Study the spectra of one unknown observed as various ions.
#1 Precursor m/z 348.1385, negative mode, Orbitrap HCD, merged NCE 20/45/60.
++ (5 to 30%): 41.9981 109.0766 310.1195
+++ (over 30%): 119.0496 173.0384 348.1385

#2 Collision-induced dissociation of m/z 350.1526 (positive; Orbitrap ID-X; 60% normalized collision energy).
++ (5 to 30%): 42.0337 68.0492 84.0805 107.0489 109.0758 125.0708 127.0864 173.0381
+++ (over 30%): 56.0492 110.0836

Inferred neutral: 349.1458 from 348.1385 as [M-H]-, 349.1453 from 350.1526 as [M+H]+
1. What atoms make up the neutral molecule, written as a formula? C17H23N3O3S
2. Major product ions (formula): from the [M-H]- precursor, 173.0384 C6H9N2O2S-; 119.0496 C8H7O-; 109.0766 C6H9N2-
3. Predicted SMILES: O=S(=O)(c1c(C)nn(C)c1C)N1CCC(c2ccc(O)cc2)CC1
